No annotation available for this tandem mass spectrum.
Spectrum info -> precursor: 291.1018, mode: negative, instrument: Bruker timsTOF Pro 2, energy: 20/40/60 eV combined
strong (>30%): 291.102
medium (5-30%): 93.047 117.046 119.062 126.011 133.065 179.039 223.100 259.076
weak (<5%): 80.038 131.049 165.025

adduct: [M-H]-
formula: C14H17ClN4O
name: 3-chloro-4-{[(4R)-2-(1H-imidazol-2-yl)-4-methoxypyrrolidin-1-yl]methyl}pyridine
smiles: COC1CC(c2ncc[nH]2)N(Cc2ccncc2Cl)C1
